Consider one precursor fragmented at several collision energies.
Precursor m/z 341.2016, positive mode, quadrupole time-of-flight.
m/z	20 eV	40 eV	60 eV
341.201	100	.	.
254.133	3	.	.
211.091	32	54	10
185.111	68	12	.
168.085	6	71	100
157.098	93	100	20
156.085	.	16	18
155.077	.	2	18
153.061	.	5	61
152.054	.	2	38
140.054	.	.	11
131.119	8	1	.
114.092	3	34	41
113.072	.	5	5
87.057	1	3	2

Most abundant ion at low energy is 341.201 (C16H29N4O2S+); at high energy it is 168.085 (C9H14NS+).
Adduct: [M+H]+
Fragments: 211.091 C10H15N2OS+, 185.111 C9H17N2S+, 168.085 C9H14NS+, 157.098 C7H13N2O2+, 156.085 C8H14NS+, 155.077 C8H13NS+, 153.061 C8H11NS+, 152.054 C8H10NS+
Formula: C16H28N4O2S
Smiles: CC(C)(C)c1csc(CCNC(=O)NCCN2CCOCC2)n1
Name: 3-[2-(4-tert-butyl-1,3-thiazol-2-yl)ethyl]-1-[2-(morpholin-4-yl)ethyl]urea
